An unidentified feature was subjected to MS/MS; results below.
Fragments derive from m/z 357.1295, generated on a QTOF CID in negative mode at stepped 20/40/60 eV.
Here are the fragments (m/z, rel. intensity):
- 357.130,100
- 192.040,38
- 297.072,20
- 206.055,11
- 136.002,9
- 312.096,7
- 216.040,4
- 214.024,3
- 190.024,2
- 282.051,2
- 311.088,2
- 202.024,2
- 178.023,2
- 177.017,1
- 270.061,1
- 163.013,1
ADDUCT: [M-H]-
PRECURSOR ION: C14H16F3N6O2-
FORMULA: C14H17F3N6O2
SMILES: C(F)(F)(F)c1cc(OC)nc(N(C)CC2OCCC2c2ncn[nH]2)n1
